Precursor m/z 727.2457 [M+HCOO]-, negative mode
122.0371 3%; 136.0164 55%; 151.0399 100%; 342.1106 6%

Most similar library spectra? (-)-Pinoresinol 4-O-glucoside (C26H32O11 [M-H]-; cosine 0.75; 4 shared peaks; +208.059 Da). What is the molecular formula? C32H42O16. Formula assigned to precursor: C33H43O18-. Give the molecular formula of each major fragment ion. 342.1106 C19H18O6-, 151.0399 C8H7O3-. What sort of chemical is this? Lignan glycosides. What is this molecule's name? Pinoresinol diglucoside. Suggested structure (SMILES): COc1cc(C2OCC3C(c4ccc(OC5OC(CO)C(O)C(O)C5O)c(OC)c4)OCC23)ccc1OC1OC(CO)C(O)C(O)C1O. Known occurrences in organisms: Eucommia ulmoides, Sedum sarmentosum and others. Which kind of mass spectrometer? Orbitrap ID-X. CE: NCE 60.
